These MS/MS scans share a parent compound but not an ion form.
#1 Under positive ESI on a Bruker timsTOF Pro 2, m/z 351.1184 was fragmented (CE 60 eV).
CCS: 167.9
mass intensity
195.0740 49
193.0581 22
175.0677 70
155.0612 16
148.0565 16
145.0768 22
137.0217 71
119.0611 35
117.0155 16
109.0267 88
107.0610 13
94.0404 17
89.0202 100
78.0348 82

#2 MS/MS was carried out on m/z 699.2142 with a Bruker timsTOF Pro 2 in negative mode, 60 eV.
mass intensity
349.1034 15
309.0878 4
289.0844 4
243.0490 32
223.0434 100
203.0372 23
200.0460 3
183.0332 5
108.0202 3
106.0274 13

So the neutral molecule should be 350.1111 from 351.1184 as [M+H]+; 350.1107 from 699.2142 as [2M-H]-.
Question: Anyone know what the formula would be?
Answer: C15H13F3N6O
Question: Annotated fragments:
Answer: from the [2M-H]- precursor, 289.0844 C15H9N6O-, 243.0490 C12H5F2N4-, 223.0434 C9H5F2N4O-, 203.0372 C9H4FN4O-
Question: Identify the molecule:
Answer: 2-{3-[3-(1H-imidazol-2-yl)-1,2,4-oxadiazol-5-yl]-3-(trifluoromethyl)pyrrolidin-1-yl}pyridine
Question: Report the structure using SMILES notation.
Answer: FC(F)(F)C1(c2nc(-c3ncc[nH]3)no2)CCN(c2ccccn2)C1
